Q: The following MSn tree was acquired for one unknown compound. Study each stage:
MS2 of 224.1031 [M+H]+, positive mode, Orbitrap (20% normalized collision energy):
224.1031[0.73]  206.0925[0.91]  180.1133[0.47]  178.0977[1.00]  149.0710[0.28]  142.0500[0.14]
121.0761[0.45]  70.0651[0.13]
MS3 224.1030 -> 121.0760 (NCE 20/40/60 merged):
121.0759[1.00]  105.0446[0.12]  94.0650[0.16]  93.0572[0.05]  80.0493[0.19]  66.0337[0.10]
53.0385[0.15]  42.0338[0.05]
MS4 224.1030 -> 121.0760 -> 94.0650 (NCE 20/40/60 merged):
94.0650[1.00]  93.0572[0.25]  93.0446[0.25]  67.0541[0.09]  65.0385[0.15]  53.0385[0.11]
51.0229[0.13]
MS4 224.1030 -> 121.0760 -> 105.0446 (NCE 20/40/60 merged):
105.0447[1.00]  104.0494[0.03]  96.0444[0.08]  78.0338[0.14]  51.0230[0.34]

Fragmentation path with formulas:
C10H14N3O3+ -(C3H5NO3)-> C7H9N2+ -(CHN)-> C6H8N+
C10H14N3O3+ -(C3H5NO3)-> C7H9N2+ -(CH4)-> C6H5N2+
What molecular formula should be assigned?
C10H13N3O3
What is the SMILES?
CN1C(=O)CC(C(=O)O)C1c1cnn(C)c1
Structure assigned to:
1-methyl-2-(1-methyl-1H-pyrazol-4-yl)-5-oxopyrrolidine-3-carboxylic acid
